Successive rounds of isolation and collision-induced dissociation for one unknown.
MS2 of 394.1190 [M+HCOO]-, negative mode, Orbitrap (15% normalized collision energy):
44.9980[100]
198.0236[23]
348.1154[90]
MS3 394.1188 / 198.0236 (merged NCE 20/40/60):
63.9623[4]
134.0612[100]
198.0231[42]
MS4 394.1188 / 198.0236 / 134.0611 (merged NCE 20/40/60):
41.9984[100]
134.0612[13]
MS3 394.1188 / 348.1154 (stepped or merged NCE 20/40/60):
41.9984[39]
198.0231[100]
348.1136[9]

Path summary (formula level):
C16H20N5O5S-, minus C8H12N4O2 gives C8H8NO3S-, minus O2S gives C8H8NO-
C16H20N5O5S-, minus CH2O2 gives C15H18N5O3S-
1. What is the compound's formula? C15H19N5O3S
2. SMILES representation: Cc1ccc(S(=O)(=O)N2CCCC2c2nncn2C)cc1C(N)=O
